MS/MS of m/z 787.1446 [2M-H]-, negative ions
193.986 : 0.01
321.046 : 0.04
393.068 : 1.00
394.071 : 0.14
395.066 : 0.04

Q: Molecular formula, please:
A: C18H19ClN2O4S
Q: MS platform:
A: Bruker timsTOF Pro 2
Q: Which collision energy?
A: 20 eV
Q: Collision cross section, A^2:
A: 272.0
